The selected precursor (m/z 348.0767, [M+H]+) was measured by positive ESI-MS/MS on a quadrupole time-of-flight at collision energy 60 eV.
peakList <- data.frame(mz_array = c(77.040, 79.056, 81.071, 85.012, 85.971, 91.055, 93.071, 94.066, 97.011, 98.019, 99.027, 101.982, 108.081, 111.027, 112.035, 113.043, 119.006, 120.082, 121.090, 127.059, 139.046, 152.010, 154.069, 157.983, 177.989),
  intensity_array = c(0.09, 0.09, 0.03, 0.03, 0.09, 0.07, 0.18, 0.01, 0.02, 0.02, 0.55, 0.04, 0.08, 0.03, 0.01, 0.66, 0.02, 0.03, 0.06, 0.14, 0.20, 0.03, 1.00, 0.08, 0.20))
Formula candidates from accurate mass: C14H19ClNO5P (+1.4 ppm), C12H15F2N5OS2 (+2.3 ppm), C21H14ClNO2 (-5.4 ppm); 100 CHNOPSFCl formulas within 10 ppm. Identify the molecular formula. C12H15F2N5OS2. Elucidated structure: CC(C)(C)c1csc(CNC(=O)Nc2nnc(C(F)F)s2)n1.
